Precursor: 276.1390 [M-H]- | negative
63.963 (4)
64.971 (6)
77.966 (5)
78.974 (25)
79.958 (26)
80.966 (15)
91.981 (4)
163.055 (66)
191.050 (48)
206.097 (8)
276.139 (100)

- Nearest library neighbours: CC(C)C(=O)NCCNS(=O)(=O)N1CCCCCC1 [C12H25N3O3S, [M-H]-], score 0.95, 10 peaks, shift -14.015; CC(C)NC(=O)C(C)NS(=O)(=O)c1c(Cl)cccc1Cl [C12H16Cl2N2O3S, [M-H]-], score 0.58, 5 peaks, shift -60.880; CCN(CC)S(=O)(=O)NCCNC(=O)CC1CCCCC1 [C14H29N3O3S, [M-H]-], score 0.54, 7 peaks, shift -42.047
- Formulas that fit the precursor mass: C11H20F5NO (-0.8 ppm), C11H23N3O3S (+1.0 ppm), C19H19NO (-1.4 ppm), C11H21ClFN5 (-2.4 ppm), C14H19F4N (+3.3 ppm); 14 CHNOPSFCl formulas within 10 ppm
- Anyone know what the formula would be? C11H23N3O3S
- Fragment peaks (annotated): 206.097 C7H16N3O2S-, 191.050 C6H11N2O3S-, 163.055 C5H11N2O2S-, 79.958 O3S-, 78.974 HNO2S-
- Structure, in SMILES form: CC(C)C(=O)NCCNS(=O)(=O)N1CCCCC1
- Instrument: Bruker timsTOF Pro 2
- Which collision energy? stepped 20/40/60 eV
- CCS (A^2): 167.2
